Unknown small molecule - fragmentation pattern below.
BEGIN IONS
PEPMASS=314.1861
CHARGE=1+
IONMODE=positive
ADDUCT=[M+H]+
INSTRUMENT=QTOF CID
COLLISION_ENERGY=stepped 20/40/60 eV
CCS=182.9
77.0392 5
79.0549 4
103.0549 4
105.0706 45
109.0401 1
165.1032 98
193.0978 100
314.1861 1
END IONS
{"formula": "C18H23N3O2", "smiles": "c1cc(C)ccc1CNC(=O)Cn1nc(C(C)(C)C)ccc1=O", "name": "2-(3-tert-butyl-6-oxo-1,6-dihydropyridazin-1-yl)-N-[(4-methylphenyl)methyl]acetamide"}
